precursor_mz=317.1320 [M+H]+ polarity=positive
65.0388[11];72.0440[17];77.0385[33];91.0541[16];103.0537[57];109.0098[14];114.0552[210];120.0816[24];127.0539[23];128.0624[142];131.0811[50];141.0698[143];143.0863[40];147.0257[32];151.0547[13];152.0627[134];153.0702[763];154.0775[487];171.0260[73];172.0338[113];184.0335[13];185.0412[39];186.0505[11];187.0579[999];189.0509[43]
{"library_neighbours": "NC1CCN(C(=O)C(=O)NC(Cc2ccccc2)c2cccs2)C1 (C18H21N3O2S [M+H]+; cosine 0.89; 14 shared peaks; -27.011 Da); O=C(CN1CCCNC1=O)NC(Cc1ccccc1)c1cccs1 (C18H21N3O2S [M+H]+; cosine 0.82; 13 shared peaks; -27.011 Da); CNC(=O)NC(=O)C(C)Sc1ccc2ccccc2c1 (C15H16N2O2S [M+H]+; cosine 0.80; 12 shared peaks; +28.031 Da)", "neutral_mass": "316.1245", "formula": "C17H20N2O2S", "fragments": "187.0579 C12H11S+, 114.0552 C5H8NO2+, 103.0537 C8H7+", "smiles": "CC(=O)NCCC(=O)NC(Cc1ccccc1)c1cccs1", "instrument": "Bruker timsTOF Pro 2", "collision_energy": "stepped 20/40/60 eV", "ccs": "174.0"}
